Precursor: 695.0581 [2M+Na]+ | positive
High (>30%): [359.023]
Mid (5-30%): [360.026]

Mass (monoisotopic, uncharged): 336.0335
Molecular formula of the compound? C15H13ClN2O3S
MS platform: Bruker timsTOF Pro 2
Collision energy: 20 eV
Collision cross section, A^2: 263.8
